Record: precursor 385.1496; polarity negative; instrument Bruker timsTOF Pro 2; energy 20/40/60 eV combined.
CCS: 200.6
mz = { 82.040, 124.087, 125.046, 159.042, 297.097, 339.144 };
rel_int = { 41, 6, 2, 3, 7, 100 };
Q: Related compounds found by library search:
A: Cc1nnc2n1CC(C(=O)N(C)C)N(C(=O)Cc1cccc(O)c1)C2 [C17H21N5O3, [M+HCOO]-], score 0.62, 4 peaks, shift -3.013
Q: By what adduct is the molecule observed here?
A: [M+HCOO]-
Q: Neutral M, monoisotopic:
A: 340.1511
Q: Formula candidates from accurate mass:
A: C16H19F3N4O (+0.9 ppm), C15H30Cl2N2S (+2.1 ppm), C13H21ClN8O (-3.8 ppm), C13H26ClFN4OS (+4.1 ppm), C9H22FN8O3P (-6.6 ppm); 53 CHNOPSFCl formulas within 10 ppm
Q: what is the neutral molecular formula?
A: C16H19F3N4O
Q: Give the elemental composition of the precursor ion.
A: C17H20F3N4O3-
Q: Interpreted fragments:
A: 339.144 C16H18F3N4O-, 297.097 C13H12F3N4O-, 82.040 C3H4N3-
Q: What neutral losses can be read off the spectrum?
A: CH2O2 (formic acid from the adduct) to 339.144
Q: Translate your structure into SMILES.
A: CC(C)n1cnnc1CC(=O)NCCc1ccc(C(F)(F)F)cc1
